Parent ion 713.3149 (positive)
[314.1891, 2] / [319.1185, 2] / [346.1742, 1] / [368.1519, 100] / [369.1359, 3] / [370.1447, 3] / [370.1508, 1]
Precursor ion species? [2M+Na]+. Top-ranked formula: C17H23N5OS. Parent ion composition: C34H46N10NaO2S2+. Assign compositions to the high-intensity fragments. 368.1519 C17H23N5NaOS+. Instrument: Bruker timsTOF Pro 2. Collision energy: stepped 20/40/60 eV. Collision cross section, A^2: 259.0.
